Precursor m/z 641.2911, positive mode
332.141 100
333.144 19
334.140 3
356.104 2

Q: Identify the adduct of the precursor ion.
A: [2M+Na]+
Q: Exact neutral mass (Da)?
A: 309.1511
Q: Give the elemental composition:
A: C15H23N3O2S
Q: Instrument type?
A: Bruker timsTOF Pro 2
Q: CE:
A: 40 eV
Q: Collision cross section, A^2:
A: 243.9
